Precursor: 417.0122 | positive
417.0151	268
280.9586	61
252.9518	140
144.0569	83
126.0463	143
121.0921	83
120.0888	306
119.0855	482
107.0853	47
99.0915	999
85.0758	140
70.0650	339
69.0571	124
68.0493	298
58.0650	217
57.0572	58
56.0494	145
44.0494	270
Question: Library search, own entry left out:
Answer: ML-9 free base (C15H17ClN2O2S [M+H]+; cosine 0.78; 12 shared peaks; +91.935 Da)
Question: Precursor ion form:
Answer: [M+H]+
Question: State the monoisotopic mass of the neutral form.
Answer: 416.0055
Question: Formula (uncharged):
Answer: C15H17IN2O2S
Question: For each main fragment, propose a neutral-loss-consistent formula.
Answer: 252.9518 C10H6I+; 126.0463 C10H6+; 99.0915 C5H11N2+; 70.0650 C4H8N+; 68.0493 C4H6N+; 58.0650 C3H8N+; 56.0494 C3H6N+; 44.0494 C2H6N+
Question: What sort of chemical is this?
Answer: Naphthalene sulfonic acids and derivatives
Question: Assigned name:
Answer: ML-7
Question: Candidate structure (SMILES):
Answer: O=S(=O)(c1cccc2c(I)cccc12)N1CCCNCC1
Question: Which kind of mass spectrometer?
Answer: Orbitrap ID-X
Question: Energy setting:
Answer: stepped or merged NCE 20/45/60
